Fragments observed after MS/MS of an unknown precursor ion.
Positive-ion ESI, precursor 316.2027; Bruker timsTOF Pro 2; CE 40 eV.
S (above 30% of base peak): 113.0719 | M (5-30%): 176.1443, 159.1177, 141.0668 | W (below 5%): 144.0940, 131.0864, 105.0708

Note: [M+H]+ assumed; M = 316.2027 - 1.0073 = 315.1954 Da.
Mass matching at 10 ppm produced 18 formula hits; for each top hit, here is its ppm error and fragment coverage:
C15H26FN3O3 -1.3 ppm, 81%
C18H25N3O2 +2.4 ppm, 100%
C11H22FN9O +7.3 ppm, 90%
C15H29N3O2S -8.3 ppm, 79%
C13H23F2N7 -9.1 ppm, 26%
Peak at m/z 141.0668: consistent with C6H9N2O2+ from C18H25N3O2, impossible for C11H22FN9O.
Since C18H25N3O2 explains more fragment intensity than any rival, it was chosen (+2.4 ppm, RDBE 8).
MS2 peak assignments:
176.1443 C12H18N+, loss of C6H8N2O2
159.1177 C12H15+, loss of C6H11N3O2
141.0668 C6H9N2O2+, loss of C12H17N
131.0864 C10H11+, loss of C8H15N3O2
113.0719 C5H9N2O+, loss of C13H17NO
Substructures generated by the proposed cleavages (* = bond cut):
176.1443 *N1Cc2cc(C)ccc2CC1(C)C
159.1177 *Cc1cc(C)ccc1CC(*)(C)C
141.0668 *C(=O)CN1CCCNC1=O
113.0719 *CN1CCCNC1=O
The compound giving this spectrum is 1-[2-oxo-2-(3,3,7-trimethyl-1,2,3,4-tetrahydroisoquinolin-2-yl)ethyl]-1,3-diazinan-2-one, C18H25N3O2, SMILES Cc1ccc2c(c1)CN(C(=O)CN1CCCNC1=O)C(C)(C)C2.
